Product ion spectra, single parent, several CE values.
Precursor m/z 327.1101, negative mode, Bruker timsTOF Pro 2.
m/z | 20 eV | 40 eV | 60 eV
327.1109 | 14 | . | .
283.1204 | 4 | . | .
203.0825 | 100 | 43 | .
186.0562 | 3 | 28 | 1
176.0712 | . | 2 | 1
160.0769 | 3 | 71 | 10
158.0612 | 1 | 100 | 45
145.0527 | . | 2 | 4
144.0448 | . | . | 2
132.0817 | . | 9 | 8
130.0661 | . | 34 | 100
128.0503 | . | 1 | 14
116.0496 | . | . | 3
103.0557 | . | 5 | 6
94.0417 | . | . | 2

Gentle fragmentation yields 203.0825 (C11H11N2O2-) as the main ion, while stronger fragmentation makes 130.0661 (C9H8N-) the main ion.
adduct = [M-H]-
fragments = 203.0825 C11H11N2O2-; 186.0562 C11H8NO2-; 160.0769 C10H10NO-; 158.0612 C10H8NO-; 130.0661 C9H8N-; 128.0503 C9H6N-
formula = C16H16N4O4
smiles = n1(CC(=O)O)ccc(NC(=O)C2CC(=O)N(C)c3ccccc32)n1
